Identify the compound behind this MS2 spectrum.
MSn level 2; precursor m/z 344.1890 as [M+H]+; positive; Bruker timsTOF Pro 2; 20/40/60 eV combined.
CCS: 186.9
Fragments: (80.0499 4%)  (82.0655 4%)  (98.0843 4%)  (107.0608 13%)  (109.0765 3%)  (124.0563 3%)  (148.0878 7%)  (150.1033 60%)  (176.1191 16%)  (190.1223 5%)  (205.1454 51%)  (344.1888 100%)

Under [M+H]+, neutral M equals 344.1890 - 1.0073 = 343.1817 Da.
Formula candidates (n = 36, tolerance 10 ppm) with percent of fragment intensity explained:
C15H23F2N5O2 -0.8 ppm, 100%
C16H27FN3O2P -2.2 ppm, 100%
C18H22FN5O +2.6 ppm, 100%
C17H27ClFN3O -2.8 ppm, 100%
C13H25N7O2S +7.8 ppm, 100%
Both C18H22FN5O and C15H23F2N5O2 annotate the same product ions, yet the formula is C18H22FN5O (+2.6 ppm, RDBE 10).
Key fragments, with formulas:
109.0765 C6H9N2+, loss of C12H14FN3O
107.0608 C6H7N2+, loss of C12H16FN3O
98.0843 C5H10N2+, loss of C13H13FN3O
82.0655 C5H8N+, loss of C13H15FN4O
80.0499 C5H6N+, loss of C13H17FN4O
Here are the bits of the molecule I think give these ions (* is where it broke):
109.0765 *c1nc(C)cnc1C
107.0608 *c1nc(C)cnc1C
98.0843 *CN1CCN(*)CC1
Everything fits 2-[4-(3,6-dimethylpyrazin-2-yl)piperazin-1-yl]-N-(4-fluorophenyl)acetamide, C18H22FN5O, SMILES Cc1cnc(C)c(N2CCN(CC(=O)Nc3ccc(F)cc3)CC2)n1.
